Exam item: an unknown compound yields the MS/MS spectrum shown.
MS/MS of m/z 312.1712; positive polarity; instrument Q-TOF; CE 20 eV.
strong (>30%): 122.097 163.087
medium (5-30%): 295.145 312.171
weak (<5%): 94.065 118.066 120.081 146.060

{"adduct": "[M+H]+", "neutral_mass": "311.1634", "fragments": "295.145 C18H19N2O2+; 163.087 C9H11N2O+; 122.097 C8H12N+; 120.081 C8H10N+", "formula": "C18H21N3O2", "rdbe": "10", "groups": "amide; aniline nitrogen; benzene ring", "smiles": "CCN(C(=O)CNc1cccc(C(N)=O)c1C)c1ccccc1"}
